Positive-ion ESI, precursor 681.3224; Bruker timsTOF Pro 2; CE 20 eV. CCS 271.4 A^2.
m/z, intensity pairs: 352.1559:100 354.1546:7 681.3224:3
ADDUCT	[2M+Na]+
FORMULA	C16H27NO4S
PRECURSOR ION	C32H54N2NaO8S2+
FRAGMENTS	352.1559 C16H27NNaO4S+
